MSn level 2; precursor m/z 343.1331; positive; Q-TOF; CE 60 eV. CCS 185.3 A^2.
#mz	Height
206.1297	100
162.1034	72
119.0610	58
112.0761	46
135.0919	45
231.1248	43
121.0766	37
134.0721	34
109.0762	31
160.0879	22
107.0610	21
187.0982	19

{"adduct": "[M+H]+", "neutral_mass": "342.1247", "candidate_formulas": "C10H17F3N6O4 (-1.5 ppm), C18H19ClN4O (+3.2 ppm), C14H25Cl2FN2O2 (-5.5 ppm), C12H26N2O5S2 (-7.3 ppm), C14H25F2O3PS (+8.2 ppm); 74 CHNOPSFCl formulas within 10 ppm", "formula": "C18H19ClN4O", "smiles": "Cc1cc(N2CCOCC2)n2nc(-c3ccc(Cl)cc3)c(C)c2n1", "name": "4-[2-(4-chlorophenyl)-3,5-dimethylpyrazolo[1,5-a]pyrimidin-7-yl]morpholine"}
